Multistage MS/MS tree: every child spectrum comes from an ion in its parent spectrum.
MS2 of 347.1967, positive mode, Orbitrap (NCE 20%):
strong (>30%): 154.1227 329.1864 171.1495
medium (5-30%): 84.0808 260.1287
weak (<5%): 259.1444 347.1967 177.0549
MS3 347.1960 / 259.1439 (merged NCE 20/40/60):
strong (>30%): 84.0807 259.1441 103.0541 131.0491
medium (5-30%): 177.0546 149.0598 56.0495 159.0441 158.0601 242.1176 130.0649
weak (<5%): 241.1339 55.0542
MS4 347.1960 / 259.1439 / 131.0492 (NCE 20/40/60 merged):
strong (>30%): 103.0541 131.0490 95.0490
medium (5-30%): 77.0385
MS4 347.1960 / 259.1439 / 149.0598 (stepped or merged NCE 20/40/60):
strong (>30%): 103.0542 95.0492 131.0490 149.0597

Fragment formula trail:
C19H27N2O4+, minus C4H8O2 gives C15H19N2O2+, minus C6H12N2O gives C9H7O+
C19H27N2O4+, minus C4H8O2 gives C15H19N2O2+, minus C6H10N2 gives C9H9O2+
{"adduct": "[M+H]+", "formula": "C19H26N2O4", "smiles": "N(C(=O)C(C)C)C1CCCN(C(=O)CCc2ccccc2C(=O)O)C1", "name": "2-{3-[3-(2-methylpropanamido)piperidin-1-yl]-3-oxopropyl}benzoic acid"}
